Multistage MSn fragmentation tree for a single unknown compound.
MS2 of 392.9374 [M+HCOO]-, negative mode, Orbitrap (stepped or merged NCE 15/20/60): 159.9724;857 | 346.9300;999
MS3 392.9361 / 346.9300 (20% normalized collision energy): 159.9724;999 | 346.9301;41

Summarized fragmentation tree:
C14H9Cl4N2O3-, minus CH2O2 gives C13H7Cl4N2O-
What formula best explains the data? C13H8Cl4N2O. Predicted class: Benzene and substituted derivatives / N-phenylureas. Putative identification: 1,3-bis(3,5-dichlorophenyl)urea. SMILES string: O=C(Nc1cc(Cl)cc(Cl)c1)Nc1cc(Cl)cc(Cl)c1.
